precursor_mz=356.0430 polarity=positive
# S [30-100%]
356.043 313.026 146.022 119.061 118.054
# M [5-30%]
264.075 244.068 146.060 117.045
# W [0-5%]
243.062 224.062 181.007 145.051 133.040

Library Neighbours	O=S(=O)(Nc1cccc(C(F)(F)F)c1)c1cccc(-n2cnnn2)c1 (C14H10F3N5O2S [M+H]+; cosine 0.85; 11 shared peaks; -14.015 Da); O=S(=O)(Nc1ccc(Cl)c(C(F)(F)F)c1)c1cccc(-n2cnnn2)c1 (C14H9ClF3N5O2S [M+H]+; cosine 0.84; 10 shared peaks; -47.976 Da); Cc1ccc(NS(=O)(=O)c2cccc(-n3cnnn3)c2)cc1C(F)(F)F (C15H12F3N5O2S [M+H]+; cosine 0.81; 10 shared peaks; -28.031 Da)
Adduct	[M+H]+
Formula	C13H8F3N5O2S
Precursor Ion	C13H9F3N5O2S+
Fragments	146.022 C6H3F3N+; 145.051 C7H5N4+
Groups	aniline nitrogen; sulfonamide; benzene ring; aryl fluoride
Name	3-(1H-1,2,3,4-tetrazol-1-yl)-N-(2,3,4-trifluorophenyl)benzene-1-sulfonamide
Smiles	O=S(=O)(Nc1ccc(F)c(F)c1F)c1cccc(-n2cnnn2)c1
Instrument	Bruker timsTOF Pro 2
Collision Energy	20 eV
Ccs	177.6
